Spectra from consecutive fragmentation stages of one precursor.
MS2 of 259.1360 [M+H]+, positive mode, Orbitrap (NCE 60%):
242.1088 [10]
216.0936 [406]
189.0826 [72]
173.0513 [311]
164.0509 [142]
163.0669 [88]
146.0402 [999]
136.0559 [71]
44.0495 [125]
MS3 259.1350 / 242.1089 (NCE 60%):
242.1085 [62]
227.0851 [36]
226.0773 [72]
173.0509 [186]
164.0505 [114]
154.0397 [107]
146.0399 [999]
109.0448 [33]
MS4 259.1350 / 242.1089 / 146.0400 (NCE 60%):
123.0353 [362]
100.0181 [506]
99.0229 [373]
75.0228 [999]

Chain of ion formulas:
C14H16FN4+, minus H3N gives C14H13FN3+
1. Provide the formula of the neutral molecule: C14H15FN4
2. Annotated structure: Fc1ccc(-c2cncc(N3CCNCC3)n2)cc1
3. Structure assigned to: 2-(4-fluorophenyl)-6-(piperazin-1-yl)pyrazine
